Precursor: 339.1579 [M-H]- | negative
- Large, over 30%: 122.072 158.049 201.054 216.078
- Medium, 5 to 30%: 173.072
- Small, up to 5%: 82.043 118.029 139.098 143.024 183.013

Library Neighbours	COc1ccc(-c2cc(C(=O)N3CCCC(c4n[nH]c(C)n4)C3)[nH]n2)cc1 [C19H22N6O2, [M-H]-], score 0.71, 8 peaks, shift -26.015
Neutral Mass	340.1648
Formula	C17H20N6O2
Smiles	CCC(NC(=O)c1cc(-c2ccc(OC)cc2)n[nH]1)c1nc(C)n[nH]1
Instrument	Bruker timsTOF Pro 2
Collision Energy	40 eV
Ccs	192.9
